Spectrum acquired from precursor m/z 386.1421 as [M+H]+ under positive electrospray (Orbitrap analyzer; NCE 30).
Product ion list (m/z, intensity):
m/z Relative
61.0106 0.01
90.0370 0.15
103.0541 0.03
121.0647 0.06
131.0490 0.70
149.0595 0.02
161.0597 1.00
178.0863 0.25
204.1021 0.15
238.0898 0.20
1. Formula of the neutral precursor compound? C21H23NO4S
2. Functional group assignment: amide, methoxy, thioether, benzene ring
3. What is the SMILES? COc1ccccc1CC(=O)N1CCSC(c2ccc3c(c2)OCO3)CC1
